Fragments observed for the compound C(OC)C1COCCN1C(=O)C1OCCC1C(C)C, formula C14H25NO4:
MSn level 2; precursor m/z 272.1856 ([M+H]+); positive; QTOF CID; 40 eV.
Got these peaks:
**STRONG (above 30% of base peak)** 83.0860 [C6H11+] 113.0964 [C7H13O+] 95.0859 [C7H11+]
**MEDIUM (5-30%)** 100.0760 [C5H10NO+]
**WEAK (below 5%)** 69.0702 [C5H9+] 132.1018 [C6H14NO2+] 93.0701 [C7H9+] 128.0710 [C6H10NO2+] 67.0552 [C5H7+] 71.0500 [C4H7O+] 98.0611 [C5H8NO+]
CCS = 158.4
